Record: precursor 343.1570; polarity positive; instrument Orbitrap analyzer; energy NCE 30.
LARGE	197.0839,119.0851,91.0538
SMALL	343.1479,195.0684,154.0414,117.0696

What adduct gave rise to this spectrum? [M+H]+. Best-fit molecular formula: C20H23ClN2O. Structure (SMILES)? CCC(C(=O)N1CCN(c2cccc(Cl)c2)CC1)c1ccccc1.
